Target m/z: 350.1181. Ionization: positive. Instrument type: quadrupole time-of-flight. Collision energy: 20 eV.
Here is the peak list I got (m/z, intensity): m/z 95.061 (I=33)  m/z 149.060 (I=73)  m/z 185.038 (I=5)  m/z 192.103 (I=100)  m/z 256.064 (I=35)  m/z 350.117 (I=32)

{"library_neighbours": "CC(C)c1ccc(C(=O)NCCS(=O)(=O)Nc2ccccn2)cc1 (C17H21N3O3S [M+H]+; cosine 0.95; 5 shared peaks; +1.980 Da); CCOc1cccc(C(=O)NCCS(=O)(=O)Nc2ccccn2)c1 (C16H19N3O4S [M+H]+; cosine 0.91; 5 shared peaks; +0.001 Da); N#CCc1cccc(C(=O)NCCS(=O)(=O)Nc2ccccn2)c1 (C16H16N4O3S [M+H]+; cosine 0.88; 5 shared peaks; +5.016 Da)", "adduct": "[M+H]+", "formula": "C16H19N3O4S", "fragments": "256.064 C11H14NO4S+; 192.103 C11H14NO2+; 149.060 C9H9O2+; 95.061 C5H7N2+", "groups": "amide, methoxy, sulfonamide, benzene ring, pyridine", "smiles": "COc1cc(C(=O)NCCS(=O)(=O)Nc2ccccn2)ccc1C"}
